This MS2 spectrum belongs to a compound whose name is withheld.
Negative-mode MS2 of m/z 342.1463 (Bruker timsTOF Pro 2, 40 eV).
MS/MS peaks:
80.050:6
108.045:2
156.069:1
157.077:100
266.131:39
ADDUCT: [M-H]-
FORMULA: C18H21N3O4
SMILES: COCC1(C(=O)O)CCN(C(=O)c2ccc3nc(C)c(C)nc3c2)C1
